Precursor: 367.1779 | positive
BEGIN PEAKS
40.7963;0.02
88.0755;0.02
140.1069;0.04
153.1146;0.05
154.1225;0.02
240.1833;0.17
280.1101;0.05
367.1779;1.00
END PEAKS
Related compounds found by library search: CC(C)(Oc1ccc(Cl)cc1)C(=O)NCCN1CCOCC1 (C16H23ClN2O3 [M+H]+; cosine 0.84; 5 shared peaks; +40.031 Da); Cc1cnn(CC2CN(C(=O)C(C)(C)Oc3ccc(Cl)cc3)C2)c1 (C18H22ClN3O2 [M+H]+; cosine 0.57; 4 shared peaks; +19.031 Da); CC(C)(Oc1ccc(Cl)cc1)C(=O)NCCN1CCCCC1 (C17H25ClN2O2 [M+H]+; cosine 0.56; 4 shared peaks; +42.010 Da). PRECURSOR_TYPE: [M+H]+. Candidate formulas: C19H27ClN2O3 (-1.1 ppm), C10H20F6N8 (-2.4 ppm), C16H28ClFN2O4 (-4.2 ppm), C12H23F5N4O3 (+4.3 ppm); 31 CHNOPSFCl formulas within 5 ppm. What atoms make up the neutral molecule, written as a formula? C19H27ClN2O3. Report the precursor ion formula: C19H28ClN2O3+. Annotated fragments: 280.1101 C15H19ClNO2+, 240.1833 C13H24N2O2+, 153.1146 C9H15NO+, 140.1069 C8H14NO+. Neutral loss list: C4H9NO (morpholine) to 280.1101. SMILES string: CC(C)(Oc1ccc(Cl)cc1)C(=O)NCC1(N2CCOCC2)CCC1. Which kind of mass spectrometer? Orbitrap ID-X. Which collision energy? NCE 20.
